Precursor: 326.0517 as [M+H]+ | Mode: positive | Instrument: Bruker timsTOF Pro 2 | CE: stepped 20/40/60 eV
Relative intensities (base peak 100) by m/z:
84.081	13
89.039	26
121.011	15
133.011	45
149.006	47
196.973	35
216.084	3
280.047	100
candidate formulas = C14H15NO4S2 (+0.5 ppm), C12H12N3O6P (-6.0 ppm), C13H12ClN3O5 (-6.5 ppm), C11H17Cl2N3O2S (+7.9 ppm); 78 CHNOPSFCl formulas within 10 ppm
formula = C14H15NO4S2
fragments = 280.047 C13H14NO2S2+; 196.973 C8H5O2S2+; 133.011 C8H5S+
smiles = O=C(O)C1CCCCN1S(=O)(=O)c1csc2ccccc12
